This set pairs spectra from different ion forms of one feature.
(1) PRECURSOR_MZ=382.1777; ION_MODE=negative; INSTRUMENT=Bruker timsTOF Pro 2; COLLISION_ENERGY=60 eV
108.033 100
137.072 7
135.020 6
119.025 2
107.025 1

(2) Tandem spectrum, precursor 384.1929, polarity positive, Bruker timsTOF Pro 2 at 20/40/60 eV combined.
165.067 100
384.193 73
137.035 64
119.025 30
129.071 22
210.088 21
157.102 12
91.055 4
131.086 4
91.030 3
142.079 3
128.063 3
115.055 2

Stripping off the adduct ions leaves 383.1850 from 382.1777 as [M-H]-; 383.1856 from 384.1929 as [M+H]+.
Question: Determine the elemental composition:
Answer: C21H25N3O4
Question: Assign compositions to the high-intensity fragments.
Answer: from the [M-H]- precursor, 137.072 C7H9N2O-; 135.020 C6H3N2O2-; 108.033 C5H4N2O-
Question: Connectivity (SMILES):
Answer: CCn1cc(NC(=O)C(=O)NC(CC2CCOC2)c2ccccc2)ccc1=O
